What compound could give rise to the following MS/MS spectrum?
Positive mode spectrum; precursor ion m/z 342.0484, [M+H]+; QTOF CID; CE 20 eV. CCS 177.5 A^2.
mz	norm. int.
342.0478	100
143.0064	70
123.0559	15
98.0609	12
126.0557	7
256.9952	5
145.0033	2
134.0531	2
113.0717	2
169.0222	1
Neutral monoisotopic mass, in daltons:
341.0401
Fragmentation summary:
256.9952 C10H7ClFN2OS+, 143.0064 C7H5ClF+, 98.0609 C5H8NO+
Assignment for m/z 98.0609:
C5H8NO+
What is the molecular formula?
C14H13ClFN3O2S
Predicted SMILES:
O=C1CCCN1Cc1nnc(SCc2cc(Cl)ccc2F)o1
What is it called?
1-[(5-{[(5-chloro-2-fluorophenyl)methyl]sulfanyl}-1,3,4-oxadiazol-2-yl)methyl]pyrrolidin-2-one
